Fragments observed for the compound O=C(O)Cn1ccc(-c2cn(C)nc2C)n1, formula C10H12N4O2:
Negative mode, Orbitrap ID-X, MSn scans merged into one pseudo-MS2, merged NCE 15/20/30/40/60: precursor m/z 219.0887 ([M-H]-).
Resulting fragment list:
63.0113		15 C4HN-
89.0143		55 C5HN2-
117.0330		89
118.0409		18
119.0487		24
132.0564		100 C7H6N3-
134.0721		22
160.0751		21 C8H8N4-
161.0829		22 C8H9N4-
173.0826		44 C9H9N4-
175.0983		45 C9H11N4-
219.0879		45 C10H11N4O2-
